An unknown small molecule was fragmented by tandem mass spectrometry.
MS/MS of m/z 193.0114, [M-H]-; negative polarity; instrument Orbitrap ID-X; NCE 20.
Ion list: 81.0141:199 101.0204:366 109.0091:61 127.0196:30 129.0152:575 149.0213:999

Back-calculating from [M-H]-, 193.0114 + 1.0073 yields a neutral mass of 194.0187 Da.
Accurate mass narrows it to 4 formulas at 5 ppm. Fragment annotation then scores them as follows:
C5H10N2O2S2 +1.6 ppm, 0%
C13H6S -1.8 ppm, 0%
C7H5F3O3 -2.1 ppm, 100%
C10H4F2O2 +3.8 ppm, 54%
Final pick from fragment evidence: C7H5F3O3, at -2.1 ppm, RDBE 4.
Going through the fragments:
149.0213 C6H4F3O-, loss of carbon dioxide (CO2)
129.0152 C6H3F2O-, loss of CHFO2
109.0091 C6H2FO-, loss of CH2F2O2
101.0204 C5H3F2-, loss of C2HFO3
Proposed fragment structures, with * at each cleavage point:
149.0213 *Cc1cc(C(F)(F)F)co1
Identified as O=C(O)Cc1cc(C(F)(F)F)co1 (molecular formula C7H5F3O3).
